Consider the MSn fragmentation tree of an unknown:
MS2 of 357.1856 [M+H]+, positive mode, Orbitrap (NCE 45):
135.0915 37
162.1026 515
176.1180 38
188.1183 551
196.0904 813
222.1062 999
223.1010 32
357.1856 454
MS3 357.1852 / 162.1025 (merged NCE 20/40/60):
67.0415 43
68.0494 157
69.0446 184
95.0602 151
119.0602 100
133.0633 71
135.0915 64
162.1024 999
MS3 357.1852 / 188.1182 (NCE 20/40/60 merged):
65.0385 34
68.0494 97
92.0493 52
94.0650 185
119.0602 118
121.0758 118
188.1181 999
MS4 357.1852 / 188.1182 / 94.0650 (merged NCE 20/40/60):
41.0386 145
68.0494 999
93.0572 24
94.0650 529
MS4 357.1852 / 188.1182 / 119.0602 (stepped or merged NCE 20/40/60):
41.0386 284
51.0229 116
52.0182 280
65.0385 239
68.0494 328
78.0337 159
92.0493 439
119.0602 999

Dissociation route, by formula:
C18H25N6S+, minus C9H13N3S gives C9H12N3+
C18H25N6S+, minus C7H11N3S gives C11H14N3+, minus C4H7N gives C7H7N2+
formula: C18H24N6S
smiles: CSc1nc(C)c(C)c(N2CCN(c3ccnc(C4CC4)n3)CC2)n1
name: 4-[4-(2-cyclopropylpyrimidin-4-yl)piperazin-1-yl]-5,6-dimethyl-2-(methylsulfanyl)pyrimidine
